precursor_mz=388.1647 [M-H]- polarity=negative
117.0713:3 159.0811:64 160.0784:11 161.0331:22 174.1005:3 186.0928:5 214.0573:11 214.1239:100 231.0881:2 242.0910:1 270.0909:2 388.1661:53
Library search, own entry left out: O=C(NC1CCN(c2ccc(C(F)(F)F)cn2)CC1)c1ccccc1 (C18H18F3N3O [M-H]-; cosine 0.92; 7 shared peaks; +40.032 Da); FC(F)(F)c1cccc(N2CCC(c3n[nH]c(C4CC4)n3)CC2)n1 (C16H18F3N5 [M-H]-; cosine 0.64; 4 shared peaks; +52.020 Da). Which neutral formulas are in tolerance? C16H28N3O6P (+1.0 ppm), C21H22F3N3O (+1.2 ppm), C15H27N5O5S (-3.4 ppm); 88 CHNOPSFCl formulas within 10 ppm. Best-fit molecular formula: C21H22F3N3O. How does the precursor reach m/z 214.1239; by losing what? C7H5F3N2. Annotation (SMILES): C(=O)(NC1CCN(c2ccc(C(F)(F)F)cn2)CC1)c1ccc2c(c1)CCC2. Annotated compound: N-{1-[5-(trifluoromethyl)pyridin-2-yl]piperidin-4-yl}-2,3-dihydro-1H-indene-5-carboxamide. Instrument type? Bruker timsTOF Pro 2. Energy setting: 40 eV. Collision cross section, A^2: 202.9.
